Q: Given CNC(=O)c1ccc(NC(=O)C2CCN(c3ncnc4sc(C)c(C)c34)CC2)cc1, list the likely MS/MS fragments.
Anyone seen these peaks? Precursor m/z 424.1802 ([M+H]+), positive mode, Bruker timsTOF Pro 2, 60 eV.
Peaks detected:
92.0503	2	C6H6N+
120.0454	10	C7H6NO+
121.0772	8	C7H9N2+
149.0720	2	C8H9N2O+
163.0334	31	C8H7N2S+
165.0487	2	C8H9N2S+
177.0671	3	C9H9N2O2+
179.0535	3
180.0598	7	C8H10N3S+
192.0600	100	C9H10N3S+
204.0594	3	C10H10N3S+
215.0646	4	C12H11N2S+
216.0634	2
217.0703	3
218.0755	15	C11H12N3S+
244.0913	6	C13H14N3S+
246.1065	14	C13H16N3S+
256.0919	5	C14H14N3S+
274.1017	8	C14H16N3OS+
CCS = 190.9
